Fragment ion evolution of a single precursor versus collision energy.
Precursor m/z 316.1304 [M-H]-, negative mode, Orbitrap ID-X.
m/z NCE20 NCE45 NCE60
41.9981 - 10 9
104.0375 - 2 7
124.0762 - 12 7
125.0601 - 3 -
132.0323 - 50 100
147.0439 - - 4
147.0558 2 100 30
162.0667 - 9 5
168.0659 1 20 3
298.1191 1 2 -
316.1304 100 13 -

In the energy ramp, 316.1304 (C16H18N3O4-) starts as the base peak and 132.0323 (C7H4N2O-) ends as it.
- For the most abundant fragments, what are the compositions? 168.0659 C8H10NO3-, 147.0558 C8H7N2O-, 132.0323 C7H4N2O-, 124.0762 C7H10NO-
- What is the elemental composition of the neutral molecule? C16H19N3O4
- Which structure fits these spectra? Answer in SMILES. Cn1cc(C(=O)NC2CCC(C(=O)O)CC2)c(-c2ccco2)n1
- Record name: 4-[3-(furan-2-yl)-1-methyl-1H-pyrazole-4-amido]cyclohexane-1-carboxylic acid
